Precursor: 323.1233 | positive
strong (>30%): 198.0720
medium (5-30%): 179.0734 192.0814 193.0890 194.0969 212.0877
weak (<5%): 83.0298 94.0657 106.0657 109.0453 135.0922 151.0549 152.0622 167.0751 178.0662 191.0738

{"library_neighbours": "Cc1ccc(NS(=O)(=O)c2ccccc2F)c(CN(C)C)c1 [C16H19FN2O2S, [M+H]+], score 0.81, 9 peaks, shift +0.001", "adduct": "[M+H]+", "candidate_formulas": "C16H19FN2O2S (+2.8 ppm), C11H20ClFN6S (+5.4 ppm), C11H14N8O4 (+6.9 ppm); 62 CHNOPSFCl formulas within 10 ppm", "formula": "C16H19FN2O2S", "smiles": "Cc1ccc(S(=O)(=O)Nc2ccccc2CN(C)C)c(F)c1", "instrument": "Bruker timsTOF Pro 2", "collision_energy": "60 eV"}
